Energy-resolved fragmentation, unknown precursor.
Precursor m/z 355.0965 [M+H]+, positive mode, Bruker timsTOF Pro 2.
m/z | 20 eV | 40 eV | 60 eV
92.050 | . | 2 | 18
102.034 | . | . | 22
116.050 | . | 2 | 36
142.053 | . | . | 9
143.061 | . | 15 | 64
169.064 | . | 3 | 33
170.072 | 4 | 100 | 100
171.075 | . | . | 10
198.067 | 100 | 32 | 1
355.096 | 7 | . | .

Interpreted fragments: 170.072 C10H8N3+; 116.050 C8H6N+; 102.034 C7H4N+; 92.050 C6H6N+
From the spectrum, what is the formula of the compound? C18H15ClN4O2
Common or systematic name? N-(4-chloro-2-methoxyphenyl)-3-[(pyrazin-2-yl)amino]benzamide
Can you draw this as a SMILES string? COc1cc(Cl)ccc1NC(=O)c1cccc(Nc2cnccn2)c1
